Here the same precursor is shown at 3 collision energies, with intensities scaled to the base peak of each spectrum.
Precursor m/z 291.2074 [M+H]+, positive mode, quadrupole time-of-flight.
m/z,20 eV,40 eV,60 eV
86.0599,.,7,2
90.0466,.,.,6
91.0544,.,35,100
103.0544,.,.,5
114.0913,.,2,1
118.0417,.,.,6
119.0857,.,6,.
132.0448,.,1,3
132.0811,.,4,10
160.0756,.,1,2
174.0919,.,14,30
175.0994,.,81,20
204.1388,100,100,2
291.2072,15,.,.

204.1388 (C13H18NO+) dominates at low energy and 91.0544 (C7H7+) at high energy.
Q: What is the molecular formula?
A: C17H26N2O2
Q: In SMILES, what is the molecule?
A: CCC(C(=O)N(C)CCN1CCOCC1)c1ccccc1
